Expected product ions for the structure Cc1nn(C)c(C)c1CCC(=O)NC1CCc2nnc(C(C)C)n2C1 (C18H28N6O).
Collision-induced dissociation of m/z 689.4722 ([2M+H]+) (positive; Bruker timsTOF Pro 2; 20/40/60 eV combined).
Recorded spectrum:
123.0926:83 345.2400:999
Ion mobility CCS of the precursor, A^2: 251.9
